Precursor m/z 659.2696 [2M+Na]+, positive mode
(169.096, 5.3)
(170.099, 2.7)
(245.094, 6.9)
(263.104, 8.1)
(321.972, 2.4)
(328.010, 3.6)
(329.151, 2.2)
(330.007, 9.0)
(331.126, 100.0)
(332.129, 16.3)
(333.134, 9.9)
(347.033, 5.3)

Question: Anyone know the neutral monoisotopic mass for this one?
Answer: 318.1391
Question: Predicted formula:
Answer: C14H20F2N2O4
Question: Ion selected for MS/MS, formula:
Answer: C28H40F4N4NaO8+
Question: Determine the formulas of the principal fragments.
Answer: 169.096 C8H13N2O2+
Question: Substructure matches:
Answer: carboxylic acid; urea; pyrrolidine
Question: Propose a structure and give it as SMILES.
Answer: CC1(CNC(=O)N2CC3COCC3(C(=O)O)C2)CC(F)(F)C1
Question: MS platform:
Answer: Bruker timsTOF Pro 2
Question: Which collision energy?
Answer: 40 eV
Question: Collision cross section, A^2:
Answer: 235.1
